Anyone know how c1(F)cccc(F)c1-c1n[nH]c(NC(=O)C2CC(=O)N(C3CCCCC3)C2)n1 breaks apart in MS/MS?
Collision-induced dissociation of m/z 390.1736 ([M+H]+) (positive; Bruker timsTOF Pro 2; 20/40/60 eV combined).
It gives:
# strong [> 30 %]
279.0689, 112.1128, 197.0639, 390.1740, 251.0739, 233.0636
# medium [5–30 %]
308.0947, 83.0858, 223.0425, 209.0634
# weak [≤ 5 %]
291.0688, 180.0376, 155.0418
